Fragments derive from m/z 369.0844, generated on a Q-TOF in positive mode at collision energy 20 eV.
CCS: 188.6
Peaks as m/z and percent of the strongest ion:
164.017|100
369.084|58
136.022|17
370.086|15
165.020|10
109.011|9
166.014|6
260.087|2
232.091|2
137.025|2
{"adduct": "[M+H]+", "formula": "C18H16N4OS2", "groups": "thioether; benzene ring; thiophene", "smiles": "Cc1cccc(-c2nnc(SCc3coc(-c4cccs4)n3)n2C)c1"}
